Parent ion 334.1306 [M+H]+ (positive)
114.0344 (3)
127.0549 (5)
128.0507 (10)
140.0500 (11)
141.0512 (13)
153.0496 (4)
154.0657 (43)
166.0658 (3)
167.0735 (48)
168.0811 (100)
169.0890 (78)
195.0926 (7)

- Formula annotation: C18H15N5O2
- Annotated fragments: 169.0890 C12H11N+, 168.0811 C12H10N+, 167.0735 C12H9N+, 166.0658 C12H8N+, 154.0657 C11H8N+, 140.0500 C10H6N+, 128.0507 C9H6N+
- Compound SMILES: o1nc(Cc2noc(C)n2)nc1-c1cc(C2CC2)nc2ccccc12
- Instrument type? Bruker timsTOF Pro 2
- Which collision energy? 60 eV
- CCS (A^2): 185.4
